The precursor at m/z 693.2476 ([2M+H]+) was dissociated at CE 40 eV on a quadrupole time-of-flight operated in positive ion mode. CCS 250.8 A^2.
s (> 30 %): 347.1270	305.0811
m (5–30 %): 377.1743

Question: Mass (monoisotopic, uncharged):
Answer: 346.1197
Question: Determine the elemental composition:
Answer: C17H19ClN4O2
Question: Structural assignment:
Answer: CC(C)N1C(=O)NC2CN(C(=O)c3cc(C#N)ccc3Cl)CCC21
Question: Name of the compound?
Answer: 3-[(3aR,7aS)-2-oxo-1-(propan-2-yl)-octahydro-1H-imidazo[4,5-c]pyridine-5-carbonyl]-4-chlorobenzonitrile
